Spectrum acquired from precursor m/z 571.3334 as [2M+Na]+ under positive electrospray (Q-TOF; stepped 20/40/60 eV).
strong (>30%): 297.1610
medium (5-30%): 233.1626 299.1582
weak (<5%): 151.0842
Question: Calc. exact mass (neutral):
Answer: 274.1715
Question: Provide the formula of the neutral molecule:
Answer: C13H26N2O2S
Question: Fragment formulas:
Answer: 297.1610 C13H26N2NaO2S+, 233.1626 C12H22N2NaO+, 151.0842 C6H12N2NaO+
Question: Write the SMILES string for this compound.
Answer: C1CCCC(CCNC(=O)NC(C)CS(C)=O)C1
